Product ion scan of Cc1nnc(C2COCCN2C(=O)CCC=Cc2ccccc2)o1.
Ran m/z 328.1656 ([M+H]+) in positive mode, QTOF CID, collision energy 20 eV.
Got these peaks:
moz <- c(85.040, 86.060, 117.070, 159.080, 170.093, 243.114, 244.134, 328.166)
height <- c(16, 87, 19, 5, 100, 2, 11, 23)
Collision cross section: 174.2
